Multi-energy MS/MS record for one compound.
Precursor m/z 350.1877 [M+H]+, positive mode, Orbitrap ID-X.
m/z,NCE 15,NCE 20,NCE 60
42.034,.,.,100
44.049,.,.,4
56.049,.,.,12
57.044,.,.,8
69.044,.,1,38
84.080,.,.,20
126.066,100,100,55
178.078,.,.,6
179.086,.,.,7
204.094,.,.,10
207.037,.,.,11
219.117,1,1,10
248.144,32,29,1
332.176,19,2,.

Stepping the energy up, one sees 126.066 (C5H8N3O+) lose its lead to 42.034 (C2H4N+).
Exercise: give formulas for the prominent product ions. 332.176 C21H22N3O+; 248.144 C18H18N+; 204.094 C16H12+; 126.066 C5H8N3O+; 84.080 C5H10N+; 69.044 C3H5N2+; 56.049 C3H6N+; 42.034 C2H4N+
Assigned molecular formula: C21H23N3O2
What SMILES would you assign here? Cc1noc(CN2CCC(O)(c3ccc(-c4ccccc4)cc3)CC2)n1
